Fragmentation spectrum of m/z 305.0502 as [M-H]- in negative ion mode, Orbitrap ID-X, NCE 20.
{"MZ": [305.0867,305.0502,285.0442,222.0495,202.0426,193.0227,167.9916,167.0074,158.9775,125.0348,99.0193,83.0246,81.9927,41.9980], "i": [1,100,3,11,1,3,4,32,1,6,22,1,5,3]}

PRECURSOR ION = C13H10FN4O2S-
DIAGNOSTIC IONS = 41.9980 = cyanate
FORMULA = C13H11FN4O2S
SMILES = O=C1CNC(=O)N1C1CN(c2nc3c(F)cccc3s2)C1
NAME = 3-[1-(4-Fluoro-1,3-benzothiazol-2-yl)azetidin-3-yl]imidazolidine-2,4-dione
